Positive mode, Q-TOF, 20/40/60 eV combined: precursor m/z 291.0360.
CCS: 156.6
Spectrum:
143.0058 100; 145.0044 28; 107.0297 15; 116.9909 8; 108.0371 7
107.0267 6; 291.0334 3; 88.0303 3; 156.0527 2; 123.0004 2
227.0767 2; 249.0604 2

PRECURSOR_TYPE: [M+H-NH3]+
Neutral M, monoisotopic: 307.0558
Major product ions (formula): 143.0058 C7H5ClF+, 108.0371 C7H5F+, 107.0297 C7H4F+
Determine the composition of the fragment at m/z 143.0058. C7H5ClF+
Which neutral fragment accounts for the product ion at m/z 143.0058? C4H8N2O2S
Identify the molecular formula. C11H15ClFN3O2S
Give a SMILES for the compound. Fc1cc(CN2CCN(S(N)(=O)=O)CC2)ccc1Cl
